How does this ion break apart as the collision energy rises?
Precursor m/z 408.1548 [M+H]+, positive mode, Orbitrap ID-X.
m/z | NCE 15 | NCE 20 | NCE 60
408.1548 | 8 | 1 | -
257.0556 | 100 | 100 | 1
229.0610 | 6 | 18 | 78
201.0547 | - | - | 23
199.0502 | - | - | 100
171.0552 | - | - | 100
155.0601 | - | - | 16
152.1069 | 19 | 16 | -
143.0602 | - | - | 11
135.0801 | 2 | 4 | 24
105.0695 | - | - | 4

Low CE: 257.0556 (C13H9N2O4+) most intense. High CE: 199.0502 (C11H7N2O2+) most intense.
FRAGMENTS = 257.0556 C13H9N2O4+; 229.0610 C12H9N2O3+; 199.0502 C11H7N2O2+; 171.0552 C10H7N2O+; 155.0601 C10H7N2+; 152.1069 C9H14NO+; 143.0602 C9H7N2+; 135.0801 C9H11O+
FORMULA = C22H21N3O5
SMILES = COc1ccccc1CCNC(=O)Cn1nc(-c2ccc3c(c2)OCO3)ccc1=O
